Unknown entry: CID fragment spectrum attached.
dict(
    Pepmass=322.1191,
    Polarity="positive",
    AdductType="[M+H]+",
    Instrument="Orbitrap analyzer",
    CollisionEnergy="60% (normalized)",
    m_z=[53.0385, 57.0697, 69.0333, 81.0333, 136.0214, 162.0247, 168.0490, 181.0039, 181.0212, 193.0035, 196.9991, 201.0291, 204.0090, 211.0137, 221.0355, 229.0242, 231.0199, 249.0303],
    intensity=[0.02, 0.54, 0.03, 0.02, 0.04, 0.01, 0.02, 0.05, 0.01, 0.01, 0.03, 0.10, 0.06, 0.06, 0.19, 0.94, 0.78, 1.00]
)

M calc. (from [M+H]+): 322.1191 - 1.0073 = 321.1118 Da
Searched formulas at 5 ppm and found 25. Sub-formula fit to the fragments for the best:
C11H20F4NO3P +0.4 ppm, 95%
C11H15N9OS -0.6 ppm, 71%
C13H18F3N3OS -1.4 ppm, 98%
m/z 136.0214: C7H6NS+ (C13H18F3N3OS); unassigned (C11H20F4NO3P).
Result: C13H18F3N3OS explains the most MS/MS signal at -1.4 ppm, RDBE 5.
Fragment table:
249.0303 C9H8F3N2OS+, loss of C4H11N
231.0199 C9H6F3N2S+, loss of C4H13NO
229.0242 C9H7F2N2OS+, loss of C4H12FN
221.0355 C8H8F3N2S+, loss of C5H11NO
57.0697 C4H9+, loss of C9H10F3N3OS; butyl cation
Substructure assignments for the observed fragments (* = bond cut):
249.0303 *C(=O)C1CCN(c2nc(C(F)(F)F)cs2)C1
221.0355 *C1CCN(c2nc(C(F)(F)F)cs2)C1
57.0697 *C(C)(C)C
Structure: CC(C)(C)NC(=O)C1CCN(c2nc(C(F)(F)F)cs2)C1 (C13H18F3N3OS).
